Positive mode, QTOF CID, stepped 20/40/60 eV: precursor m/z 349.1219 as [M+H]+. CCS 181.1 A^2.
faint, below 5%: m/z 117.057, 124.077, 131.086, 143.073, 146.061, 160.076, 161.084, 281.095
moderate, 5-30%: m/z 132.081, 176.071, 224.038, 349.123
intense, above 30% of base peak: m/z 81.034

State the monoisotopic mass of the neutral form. 348.1144. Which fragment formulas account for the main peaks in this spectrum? 224.038 C10H10NO3S+; 132.081 C9H10N+; 81.034 C5H5O+. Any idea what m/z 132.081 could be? C9H10N+. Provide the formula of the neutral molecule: C17H20N2O4S. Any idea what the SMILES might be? CCN(Cc1ccoc1)S(=O)(=O)c1ccc2c(c1)C(C)(C)C(=O)N2.
